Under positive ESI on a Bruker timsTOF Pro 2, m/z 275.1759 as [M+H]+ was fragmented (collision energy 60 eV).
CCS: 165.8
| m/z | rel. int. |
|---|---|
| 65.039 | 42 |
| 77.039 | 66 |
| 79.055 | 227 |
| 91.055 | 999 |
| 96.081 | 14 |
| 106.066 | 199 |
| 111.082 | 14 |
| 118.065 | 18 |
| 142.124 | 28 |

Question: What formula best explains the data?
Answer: C16H22N2O2
Question: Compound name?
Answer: 2-amino-1-{octahydro-2H-pyrano[3,2-c]pyridin-6-yl}-2-phenylethan-1-one
Question: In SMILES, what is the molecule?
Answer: NC(C(=O)N1CCC2OCCCC2C1)c1ccccc1
